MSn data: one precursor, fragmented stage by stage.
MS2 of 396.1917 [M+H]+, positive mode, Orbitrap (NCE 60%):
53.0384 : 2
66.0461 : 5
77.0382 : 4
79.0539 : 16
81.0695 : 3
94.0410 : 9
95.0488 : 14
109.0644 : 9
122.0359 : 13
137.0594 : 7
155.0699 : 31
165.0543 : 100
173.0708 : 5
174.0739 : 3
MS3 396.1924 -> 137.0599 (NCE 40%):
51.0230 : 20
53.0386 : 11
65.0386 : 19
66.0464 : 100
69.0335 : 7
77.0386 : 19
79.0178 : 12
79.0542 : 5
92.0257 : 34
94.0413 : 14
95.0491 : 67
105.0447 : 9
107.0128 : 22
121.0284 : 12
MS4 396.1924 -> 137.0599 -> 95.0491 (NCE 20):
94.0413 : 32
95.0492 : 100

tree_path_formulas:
C22H26N3O4+ -(C14H17N3O2)-> C8H9O2+ -(C2H2O)-> C6H7O+
Formula	C22H25N3O4
Smiles	N1(C(=O)c2ccc(OC)c(OC)c2)CCN(c2ccc3c(c2)CCC(=O)N3)CC1
Name	vesnarinone
